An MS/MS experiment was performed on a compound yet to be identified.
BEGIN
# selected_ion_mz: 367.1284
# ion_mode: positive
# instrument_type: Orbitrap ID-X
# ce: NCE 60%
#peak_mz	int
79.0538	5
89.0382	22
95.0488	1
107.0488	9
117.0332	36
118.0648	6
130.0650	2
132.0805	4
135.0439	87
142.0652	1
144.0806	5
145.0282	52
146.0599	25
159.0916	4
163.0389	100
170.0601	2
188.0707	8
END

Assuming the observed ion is [M+H]+, M is 367.1284 - 1.0073 = 366.1211 Da.
Of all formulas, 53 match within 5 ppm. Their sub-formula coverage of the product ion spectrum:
C15H19ClN6O3 +1.1 ppm, 100%
C20H18N2O5 -1.2 ppm, 100%
C14H19N6O4P +1.6 ppm, 100%
Tied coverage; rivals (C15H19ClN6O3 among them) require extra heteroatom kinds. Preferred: C20H18N2O5, -1.2 ppm, RDBE 13.
Key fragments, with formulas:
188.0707 C11H10NO2+, loss of C9H9NO3
163.0389 C9H7O3+, loss of C11H12N2O2; caffeoyl acylium
146.0599 C9H8NO+, loss of C11H11NO4
145.0282 C9H5O2+, loss of C11H14N2O3
135.0439 C8H7O2+, loss of C12H12N2O3
118.0648 C8H8N+, loss of C12H11NO5
117.0332 C8H5O+, loss of C12H14N2O4
107.0488 C7H7O+, loss of C13H12N2O4
89.0382 C7H5+, loss of C13H14N2O5
Verdict: N-Caffeoyltryptophan, formula C20H18N2O5, SMILES O=C(C=Cc1ccc(O)c(O)c1)NC(Cc1c[nH]c2ccccc12)C(=O)O.
Into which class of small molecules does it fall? Organic acids and derivatives > Carboxylic acids and derivatives
